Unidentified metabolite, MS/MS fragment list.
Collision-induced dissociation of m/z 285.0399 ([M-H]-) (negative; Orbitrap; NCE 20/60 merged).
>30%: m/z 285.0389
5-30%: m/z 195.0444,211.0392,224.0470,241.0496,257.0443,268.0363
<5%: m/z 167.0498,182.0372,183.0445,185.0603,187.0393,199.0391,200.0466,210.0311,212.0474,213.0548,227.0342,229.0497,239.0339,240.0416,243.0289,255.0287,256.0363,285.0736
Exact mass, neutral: 286.0477. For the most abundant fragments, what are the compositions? 268.0363 C15H8O5-; 257.0443 C14H9O5-; 241.0496 C14H9O4-; 240.0416 C14H8O4-; 224.0470 C14H8O3-; 211.0392 C13H7O3-; 195.0444 C13H7O2-; 183.0445 C12H7O2-. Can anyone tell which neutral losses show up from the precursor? CO (carbon monoxide) to 257.0443. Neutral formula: C15H10O6. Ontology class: Anthracenes / Anthraquinones. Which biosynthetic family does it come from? Polyketides; Polycyclic aromatic polyketides; Anthraquinones and anthrones. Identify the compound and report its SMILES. O=C1c2cc(O)cc(O)c2C(=O)c2c(O)cc(CO)cc21. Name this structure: Citreorosein.
